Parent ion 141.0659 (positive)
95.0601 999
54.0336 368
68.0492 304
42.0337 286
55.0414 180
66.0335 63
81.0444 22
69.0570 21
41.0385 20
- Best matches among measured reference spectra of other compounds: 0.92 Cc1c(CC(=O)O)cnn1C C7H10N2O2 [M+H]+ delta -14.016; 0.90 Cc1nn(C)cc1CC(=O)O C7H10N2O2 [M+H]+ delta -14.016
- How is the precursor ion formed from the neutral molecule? [M+H]+
- Formulas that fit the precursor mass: C6H8N2O2 (+0.3 ppm)
- Empirical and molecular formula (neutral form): C6H8N2O2
- Give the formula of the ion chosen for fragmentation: C6H9N2O2+
- Interpreted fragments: 95.0601 C5H7N2+, 66.0335 C4H4N+
- Inferred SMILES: Cn1cc(CC(=O)O)cn1
- Instrument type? Orbitrap ID-X
- CE: NCE 60
